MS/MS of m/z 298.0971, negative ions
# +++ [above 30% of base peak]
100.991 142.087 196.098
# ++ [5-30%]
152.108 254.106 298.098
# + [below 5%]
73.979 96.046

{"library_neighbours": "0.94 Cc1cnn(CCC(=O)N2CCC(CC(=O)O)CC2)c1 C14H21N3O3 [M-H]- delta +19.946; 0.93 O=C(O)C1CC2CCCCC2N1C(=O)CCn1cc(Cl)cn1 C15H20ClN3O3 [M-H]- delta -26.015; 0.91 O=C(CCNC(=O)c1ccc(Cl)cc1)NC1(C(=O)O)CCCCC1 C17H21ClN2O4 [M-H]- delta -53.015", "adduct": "[M-H]-", "candidate_formulas": "C13H18ClN3O3 (+2.4 ppm), C8H19Cl2N7O (+5.2 ppm), C8H16ClF2N7O (-9.7 ppm); 33 CHNOPSFCl formulas within 10 ppm", "formula": "C13H18ClN3O3", "fragments": "254.106 C12H17ClN3O-; 196.098 C10H14NO3-; 152.108 C9H14NO-; 142.087 C7H12NO2-; 100.991 C3H2ClN2-", "neutral_losses": "CO2 (carbon dioxide) to 254.106", "smiles": "CC1CCC(C(=O)O)CN1C(=O)CCn1cc(Cl)cn1", "name": "1-[3-(4-chloro-1H-pyrazol-1-yl)propanoyl]-6-methylpiperidine-3-carboxylic acid", "instrument": "Bruker timsTOF Pro 2", "collision_energy": "stepped 20/40/60 eV", "ccs": "169.2"}
